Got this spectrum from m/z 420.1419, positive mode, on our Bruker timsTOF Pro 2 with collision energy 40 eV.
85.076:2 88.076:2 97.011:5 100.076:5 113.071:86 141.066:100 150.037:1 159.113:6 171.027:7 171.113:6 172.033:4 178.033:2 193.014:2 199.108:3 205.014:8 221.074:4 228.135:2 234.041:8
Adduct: [M+H]+
Candidate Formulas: C14H31Cl2N5OS2 (-0.2 ppm), C20H25N3O3S2 (+2.1 ppm), C22H24Cl2FN3 (+3.6 ppm), C13H24ClF2N5O6 (-8.8 ppm); 173 CHNOPSFCl formulas within 10 ppm
Formula: C20H25N3O3S2
Fragments: 234.041 C12H12NS2+; 205.014 C11H9S2+; 171.113 C8H15N2O2+; 141.066 C6H9N2O2+; 113.071 C5H9N2O+
Diagnostic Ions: 100.076 = methylene-morpholinium
Smiles: CN(CC(=O)N1CCOCC1)C(=O)CN1CCc2sccc2C1c1cccs1
